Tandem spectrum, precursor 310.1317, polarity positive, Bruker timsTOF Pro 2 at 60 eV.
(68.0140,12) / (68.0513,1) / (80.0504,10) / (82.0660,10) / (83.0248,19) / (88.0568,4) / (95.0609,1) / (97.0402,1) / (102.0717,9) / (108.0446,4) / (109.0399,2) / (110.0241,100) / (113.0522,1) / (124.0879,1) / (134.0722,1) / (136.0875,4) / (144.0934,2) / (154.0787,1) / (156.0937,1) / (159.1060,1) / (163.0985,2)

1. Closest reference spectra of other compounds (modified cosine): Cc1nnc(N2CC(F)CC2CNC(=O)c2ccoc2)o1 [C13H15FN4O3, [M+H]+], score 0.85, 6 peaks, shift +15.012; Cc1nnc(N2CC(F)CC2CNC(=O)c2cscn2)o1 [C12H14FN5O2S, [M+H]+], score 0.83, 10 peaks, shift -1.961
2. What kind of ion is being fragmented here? [M+H]+
3. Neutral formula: C13H16FN5O3
4. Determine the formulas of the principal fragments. 110.0241 C5H4NO2+; 102.0717 C5H9FN+; 82.0660 C5H8N+
5. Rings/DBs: 8
6. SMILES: Cc1nnc(N2CC(F)CC2CNC(=O)c2ncoc2C)o1
